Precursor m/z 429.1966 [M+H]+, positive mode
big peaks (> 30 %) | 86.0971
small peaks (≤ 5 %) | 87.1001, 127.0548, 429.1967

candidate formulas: C17H31F3N4OS2 (+0.4 ppm), C13H30FN8O3PS (+2.3 ppm), C22H28N4O3S (+2.6 ppm); 144 CHNOPSFCl formulas within 10 ppm
formula: C22H28N4O3S
fragments: 86.0971 C5H12N+
rdbe: 11
smiles: CCN(CC)Cc1nc(C2(NS(=O)(=O)c3cccc4ccccc34)CCCC2)no1
instrument: Bruker timsTOF Pro 2
collision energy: 20/40/60 eV combined
ccs: 199.2
